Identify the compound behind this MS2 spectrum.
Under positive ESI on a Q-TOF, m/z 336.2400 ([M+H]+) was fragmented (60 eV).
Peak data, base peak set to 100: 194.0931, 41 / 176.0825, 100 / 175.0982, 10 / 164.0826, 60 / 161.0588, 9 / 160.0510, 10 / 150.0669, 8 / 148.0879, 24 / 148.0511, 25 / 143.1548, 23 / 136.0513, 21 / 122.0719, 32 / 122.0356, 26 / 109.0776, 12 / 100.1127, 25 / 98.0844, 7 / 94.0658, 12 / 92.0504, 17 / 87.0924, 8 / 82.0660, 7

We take [M+H]+, so the intact neutral weighs 336.2400 - 1.0073 = 335.2327 Da.
Within 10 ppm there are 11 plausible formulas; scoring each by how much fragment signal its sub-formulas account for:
C14H30FN5O3 -1.6 ppm, 17%
C17H29N5O2 +1.8 ppm, 98%
C12H30ClN9 +4.3 ppm, 53%
C12H27F2N9 -9.0 ppm, 60%
C15H28F3N5 +9.1 ppm, 83%
C17H29N5O2 is favoured by the fragmentation data (+1.8 ppm; RDBE 6).
Candidate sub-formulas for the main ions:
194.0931 C9H12N3O2+, loss of C8H18N2
176.0825 C9H10N3O+, loss of C8H20N2O
164.0826 C8H10N3O+, loss of C9H20N2O
148.0879 C8H10N3+, loss of C9H20N2O2
148.0511 C7H6N3O+, loss of C10H24N2O
143.1548 C8H19N2+, loss of C9H11N3O2
122.0719 C6H8N3+, loss of C11H22N2O2
122.0356 C5H4N3O+, loss of C12H26N2O
100.1127 C6H14N+, loss of C11H16N4O2
Fragments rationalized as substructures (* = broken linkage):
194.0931 *C(=O)Cc1nnc(C2CCOCC2)[nH]1
164.0826 *Cc1nnc(C2CCOCC2)[nH]1
143.1548 *N1CCN(C)CC1C(C)C
100.1127 *C(CN(*)C)C(C)C
The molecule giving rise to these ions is CC(C)C1CN(C)CCN1C(=O)Cc1nnc(C2CCOCC2)[nH]1 (C17H29N5O2).
